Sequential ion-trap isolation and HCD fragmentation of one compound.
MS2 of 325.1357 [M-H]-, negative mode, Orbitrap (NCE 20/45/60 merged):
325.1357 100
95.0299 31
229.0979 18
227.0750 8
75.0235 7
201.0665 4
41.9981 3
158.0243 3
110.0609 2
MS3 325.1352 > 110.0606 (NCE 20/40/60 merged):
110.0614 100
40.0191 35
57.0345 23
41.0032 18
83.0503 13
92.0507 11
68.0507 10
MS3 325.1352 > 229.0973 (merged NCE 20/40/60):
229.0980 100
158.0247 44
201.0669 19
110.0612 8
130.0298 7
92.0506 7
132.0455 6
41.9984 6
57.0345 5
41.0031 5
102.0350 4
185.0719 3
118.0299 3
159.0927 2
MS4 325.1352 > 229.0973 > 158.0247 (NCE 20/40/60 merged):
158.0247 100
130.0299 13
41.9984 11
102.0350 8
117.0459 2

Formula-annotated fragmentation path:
C19H18FN2O2- -(C13H10FNO)-> C6H8NO-
C19H18FN2O2- -(C6H5F)-> C13H13N2O2- -(C4H9N)-> C9H4NO2-
Proposed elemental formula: C19H19FN2O2. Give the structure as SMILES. O=C(Nc1ccc(CC(=O)N2CCCC2)cc1)c1cccc(F)c1.
